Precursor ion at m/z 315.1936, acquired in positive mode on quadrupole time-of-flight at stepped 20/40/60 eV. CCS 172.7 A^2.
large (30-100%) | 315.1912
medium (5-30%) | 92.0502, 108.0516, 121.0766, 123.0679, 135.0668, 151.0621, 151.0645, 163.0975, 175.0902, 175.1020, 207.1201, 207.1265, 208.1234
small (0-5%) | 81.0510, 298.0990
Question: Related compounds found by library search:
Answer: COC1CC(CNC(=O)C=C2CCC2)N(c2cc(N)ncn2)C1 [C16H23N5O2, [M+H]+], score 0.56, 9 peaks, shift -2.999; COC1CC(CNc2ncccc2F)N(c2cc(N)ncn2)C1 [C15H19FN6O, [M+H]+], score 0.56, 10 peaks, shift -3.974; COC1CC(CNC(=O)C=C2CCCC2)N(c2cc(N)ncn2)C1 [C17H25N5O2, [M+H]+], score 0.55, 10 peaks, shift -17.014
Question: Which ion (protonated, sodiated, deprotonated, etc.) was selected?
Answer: [M+H]+
Question: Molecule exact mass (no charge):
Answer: 314.1855
Question: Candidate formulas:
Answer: C15H26F4O2 (-1.8 ppm), C16H22N6O (+2.6 ppm), C14H27N4O2P (-2.7 ppm), C16H30N2S2 (+4.1 ppm), C20H26O3 (-6.0 ppm); 23 CHNOPSFCl formulas within 10 ppm
Question: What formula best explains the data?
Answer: C16H22N6O
Question: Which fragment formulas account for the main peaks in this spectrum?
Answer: 163.0975 C8H11N4+; 151.0621 C6H7N4O+; 135.0668 C6H7N4+; 121.0766 C7H9N2+; 92.0502 C6H6N+
Question: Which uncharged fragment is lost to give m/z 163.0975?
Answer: C8H12N2O
Question: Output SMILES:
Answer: COC1CC(CNc2cc(C)ccn2)N(c2cc(N)ncn2)C1
Question: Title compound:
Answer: 6-[(2R,4R)-4-methoxy-2-{[(4-methylpyridin-2-yl)amino]methyl}pyrrolidin-1-yl]pyrimidin-4-amine
